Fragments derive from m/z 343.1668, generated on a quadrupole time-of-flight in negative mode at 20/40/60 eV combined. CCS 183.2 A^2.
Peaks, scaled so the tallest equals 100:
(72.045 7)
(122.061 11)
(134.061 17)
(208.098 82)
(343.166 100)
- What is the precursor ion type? [M-H]-
- Possible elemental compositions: C11H26ClFN6O3 (+0.5 ppm), C19H24N2O4 (+1.4 ppm), C16H28ClF3O2 (+3.1 ppm), C17H21FN6O (-5.8 ppm); 52 CHNOPSFCl formulas within 10 ppm
- Neutral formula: C19H24N2O4
- Give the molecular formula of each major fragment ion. 208.098 C11H14NO3-, 134.061 C8H8NO-, 122.061 C7H8NO-, 72.045 C3H6NO-
- What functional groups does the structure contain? amide; methoxy; benzene ring; pyridine
- Inferred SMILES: COc1cccc(COC(C)C(=O)NCc2c(C)cc(C)[nH]c2=O)c1
